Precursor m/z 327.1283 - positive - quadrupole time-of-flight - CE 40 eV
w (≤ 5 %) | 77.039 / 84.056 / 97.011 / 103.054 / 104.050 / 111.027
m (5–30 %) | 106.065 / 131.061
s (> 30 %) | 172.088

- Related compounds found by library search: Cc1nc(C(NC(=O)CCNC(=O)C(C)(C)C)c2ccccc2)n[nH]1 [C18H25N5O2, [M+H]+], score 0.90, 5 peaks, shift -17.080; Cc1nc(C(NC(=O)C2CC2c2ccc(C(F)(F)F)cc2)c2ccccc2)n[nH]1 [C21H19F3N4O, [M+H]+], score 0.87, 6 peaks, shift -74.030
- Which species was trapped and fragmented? [M+H]+
- Elemental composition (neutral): C17H18N4OS
- Major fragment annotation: 172.088 C10H10N3+; 111.027 C6H7S+; 106.065 C7H8N+; 97.011 C5H5S+
- What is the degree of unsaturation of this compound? 11
- Annotated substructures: amide, benzene ring, thiophene
- Structure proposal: c1(C(NC(=O)CCc2ccsc2)c2ccccc2)n[nH]c(C)n1
